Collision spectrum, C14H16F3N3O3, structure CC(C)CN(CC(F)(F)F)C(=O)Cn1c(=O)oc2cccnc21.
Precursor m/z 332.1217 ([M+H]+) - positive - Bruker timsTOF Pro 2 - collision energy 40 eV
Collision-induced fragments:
{"peak_mz": [78.0343,80.0310,81.0339,112.0372,121.0402,136.0937,137.0349,140.0323,149.0351,154.0844,177.0300,276.0596], "ab": [31.2,7.1,6.5,25.2,22.1,10.7,26.0,36.7,100.0,43.5,33.5,19.0], "annotation": ["C5H4N+","C2H4F2N+","C5H5O+","C3H5F3N+","C6H5N2O+","C6H12F2N+","C6H5N2O2+","C4H5F3NO+","C7H5N2O2+","C6H11F3N+","C8H5N2O3+","C10H9F3N3O3+"]}
Ion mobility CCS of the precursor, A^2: 169.8
